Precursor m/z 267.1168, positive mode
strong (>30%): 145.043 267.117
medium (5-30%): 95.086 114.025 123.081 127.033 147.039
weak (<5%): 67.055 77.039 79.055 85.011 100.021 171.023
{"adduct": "[M+H]+", "candidate_formulas": "C13H18N2O2S (+2.3 ppm), C12H20ClFO3 (+3.8 ppm), C5H14F4N6O2 (-7.2 ppm); 20 CHNOPSFCl formulas within 10 ppm", "formula": "C13H18N2O2S", "name": "N-[5-(2-hydroxyethyl)-1,3-thiazol-2-yl]spiro[2.4]heptane-1-carboxamide", "smiles": "O=C(Nc1ncc(CCO)s1)C1CC12CCCC2", "instrument": "Bruker timsTOF Pro 2", "collision_energy": "stepped 20/40/60 eV", "ccs": "165.5"}
